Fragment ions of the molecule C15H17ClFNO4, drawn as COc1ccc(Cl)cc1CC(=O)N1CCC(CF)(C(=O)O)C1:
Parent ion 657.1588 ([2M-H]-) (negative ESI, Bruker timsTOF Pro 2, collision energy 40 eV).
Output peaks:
146.062:46 166.991:35 232.054:65 249.057:120 264.080:999 308.069:116
Ion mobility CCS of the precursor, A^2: 233.3
